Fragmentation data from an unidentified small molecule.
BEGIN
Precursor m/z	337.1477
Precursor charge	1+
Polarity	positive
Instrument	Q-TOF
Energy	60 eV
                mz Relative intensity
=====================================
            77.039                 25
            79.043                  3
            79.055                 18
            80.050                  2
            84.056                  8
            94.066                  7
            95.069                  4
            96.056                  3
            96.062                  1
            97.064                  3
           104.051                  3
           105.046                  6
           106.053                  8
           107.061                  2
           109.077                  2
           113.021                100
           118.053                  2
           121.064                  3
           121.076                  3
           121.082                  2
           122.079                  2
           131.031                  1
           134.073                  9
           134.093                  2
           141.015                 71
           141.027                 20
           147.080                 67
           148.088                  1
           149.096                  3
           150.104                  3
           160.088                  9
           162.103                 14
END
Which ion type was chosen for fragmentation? [M+H]+. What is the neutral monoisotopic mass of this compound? 336.1398. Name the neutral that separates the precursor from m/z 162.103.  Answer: C7H7F2NO2. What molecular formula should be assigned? C16H18F2N4O2. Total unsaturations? 9. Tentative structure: Cc1nnc(C2CC(O)C(CNC(=O)c3ccc(F)c(F)c3)C2)[nH]1. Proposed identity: 3,4-difluoro-N-{[(1R,2R,4S)-2-hydroxy-4-(5-methyl-4H-1,2,4-triazol-3-yl)cyclopentyl]methyl}benzamide.
